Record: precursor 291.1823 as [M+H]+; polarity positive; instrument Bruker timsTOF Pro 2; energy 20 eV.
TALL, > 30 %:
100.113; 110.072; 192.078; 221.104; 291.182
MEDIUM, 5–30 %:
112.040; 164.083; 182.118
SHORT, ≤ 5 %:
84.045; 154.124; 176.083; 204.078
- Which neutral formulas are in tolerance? C15H22N4O2 (+2.6 ppm), C15H30OS2 (+4.2 ppm), C10H23ClN8 (+5.5 ppm); 12 CHNOPSFCl formulas within 10 ppm
- Formula: C15H22N4O2
- Ring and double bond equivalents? 7
- Give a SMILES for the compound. C(=O)(Nc1nccc(C)n1)C1CC(=O)N(C(CC)CC)C1
- What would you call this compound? N-(4-methylpyrimidin-2-yl)-5-oxo-1-(pentan-3-yl)pyrrolidine-3-carboxamide
